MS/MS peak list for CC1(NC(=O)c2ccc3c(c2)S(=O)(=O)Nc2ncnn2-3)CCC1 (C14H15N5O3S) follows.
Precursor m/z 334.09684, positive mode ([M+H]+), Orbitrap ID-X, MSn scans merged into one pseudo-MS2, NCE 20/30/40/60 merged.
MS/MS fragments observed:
69.06965[22.4%] 76.01816[22.8%] 103.02901[13.6%] 105.04461[14.5%] 130.03992[79.1%] 132.05551[10.7%] 147.06639[9.9%] 157.05077[11.4%]
175.06144[10.5%] 249.00771[100.0%] 266.03436[65.5%] 334.09718[9.7%]
